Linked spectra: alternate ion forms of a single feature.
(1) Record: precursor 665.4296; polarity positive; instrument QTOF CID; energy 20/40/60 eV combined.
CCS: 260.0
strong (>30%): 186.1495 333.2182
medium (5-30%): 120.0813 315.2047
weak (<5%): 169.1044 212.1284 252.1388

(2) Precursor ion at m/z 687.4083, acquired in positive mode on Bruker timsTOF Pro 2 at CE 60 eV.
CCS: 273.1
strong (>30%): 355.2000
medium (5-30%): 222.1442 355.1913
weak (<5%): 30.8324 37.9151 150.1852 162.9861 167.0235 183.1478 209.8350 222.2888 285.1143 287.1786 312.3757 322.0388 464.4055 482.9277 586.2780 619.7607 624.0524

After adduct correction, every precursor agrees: 332.2112 from 665.4296 as [2M+H]+; 332.2095 from 687.4083 as [2M+Na]+.
Identify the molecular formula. C19H28N2O3. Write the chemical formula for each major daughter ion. from the [2M+Na]+ precursor, 355.2000 C19H28N2NaO3+. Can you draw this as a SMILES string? CCOC1CC(O)C12CCN(C(=O)C(N)Cc1ccccc1)CC2.
